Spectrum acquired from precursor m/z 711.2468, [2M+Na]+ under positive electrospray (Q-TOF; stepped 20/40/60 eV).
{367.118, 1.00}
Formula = C17H17FN4O3
Fragments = 367.118 C17H17FN4NaO3+
